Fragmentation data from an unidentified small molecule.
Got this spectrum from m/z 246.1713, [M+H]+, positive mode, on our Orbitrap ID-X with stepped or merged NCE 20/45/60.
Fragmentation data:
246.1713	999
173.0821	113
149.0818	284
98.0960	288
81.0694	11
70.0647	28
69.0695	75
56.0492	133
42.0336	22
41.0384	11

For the [M+H]+ case the neutral comes to 246.1713 - 1.0073 = 245.1640 Da.
Formula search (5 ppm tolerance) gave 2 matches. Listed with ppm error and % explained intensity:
C13H19N5 -0.1 ppm, 100%
C10H20FN5O -4.8 ppm, 59%
With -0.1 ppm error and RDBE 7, C13H19N5 fits the fragments better than the alternatives.
Breaking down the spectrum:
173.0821 C9H9N4+, loss of C4H11N
149.0818 C7H9N4+, loss of C6H11N
98.0960 C6H12N+, loss of C7H8N4
69.0695 C5H9+, loss of C8H11N5
56.0492 C3H6N+, loss of C10H14N4
Cleavage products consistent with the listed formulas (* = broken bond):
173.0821 *CC(*)N(C)c1ncnc2[nH]ccc12
149.0818 *N(C)c1ncnc2[nH]ccc12
98.0960 *C1CNCCC1C
56.0492 *CCNC*
The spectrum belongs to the C13H19N5 compound C1CC(C)C(N(C)c2ncnc3[nH]ccc23)CN1.
